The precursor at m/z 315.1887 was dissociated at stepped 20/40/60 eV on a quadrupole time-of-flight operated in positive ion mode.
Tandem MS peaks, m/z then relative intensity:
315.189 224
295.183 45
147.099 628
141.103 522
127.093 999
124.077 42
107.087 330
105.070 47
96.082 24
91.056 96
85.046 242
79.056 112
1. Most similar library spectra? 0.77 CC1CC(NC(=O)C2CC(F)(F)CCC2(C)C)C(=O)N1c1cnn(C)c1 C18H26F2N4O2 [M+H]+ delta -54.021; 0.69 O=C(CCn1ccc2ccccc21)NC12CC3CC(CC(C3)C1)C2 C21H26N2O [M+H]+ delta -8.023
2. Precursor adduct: [M+H]+
3. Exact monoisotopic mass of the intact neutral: 314.1806
4. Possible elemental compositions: C18H28ClFO (+0.5 ppm), C16H24F2N2O2 (+2.7 ppm), C15H29ClF2O2 (-3.2 ppm), C19H23FN2O (+6.3 ppm), C18H31ClS (-6.6 ppm); 23 CHNOPSFCl formulas within 10 ppm
5. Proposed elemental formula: C16H24F2N2O2
6. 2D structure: C(C)C1(C(=O)N2CCCC3C(=O)NCC32)CCC(F)(F)CC1
